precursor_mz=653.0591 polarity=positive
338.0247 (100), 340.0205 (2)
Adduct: [2M+Na]+
Formula: C11H13N3O4S2
Rdbe: 7
Instrument: Bruker timsTOF Pro 2
Collision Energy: 20 eV
Ccs: 241.6
